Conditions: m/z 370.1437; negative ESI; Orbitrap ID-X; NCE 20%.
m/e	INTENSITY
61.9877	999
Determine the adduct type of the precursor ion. [M+Cl]-. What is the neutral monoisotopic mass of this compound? 335.1746. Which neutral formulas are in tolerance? C11H22F5N5O (-0.5 ppm), C19H21N5O (-0.9 ppm), C14H21F4N5 (+3.0 ppm), C16H27F2NO2S (+3.7 ppm); 12 CHNOPSFCl formulas within 5 ppm. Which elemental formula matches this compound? C19H21N5O. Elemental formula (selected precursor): C19H21ClN5O-.
